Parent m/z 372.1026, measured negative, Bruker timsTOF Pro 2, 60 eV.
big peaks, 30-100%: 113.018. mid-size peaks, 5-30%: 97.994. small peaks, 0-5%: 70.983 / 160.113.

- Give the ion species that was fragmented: [M-H]-
- Neutral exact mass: 373.1096
- Formula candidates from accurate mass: C18H19N3O4S (+0.7 ppm), C14H23F3NO3PS (+2.8 ppm), C15H20ClF4NO3 (+8.3 ppm); 110 CHNOPSFCl formulas within 10 ppm
- Composition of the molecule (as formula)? C18H19N3O4S
- Compound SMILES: Cc1ccc(N2CCC(C(=O)NCc3nc(C(=O)O)cs3)C2=O)cc1C
- Structure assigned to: 2-({[1-(3,4-dimethylphenyl)-2-oxopyrrolidin-3-yl]formamido}methyl)-1,3-thiazole-4-carboxylic acid
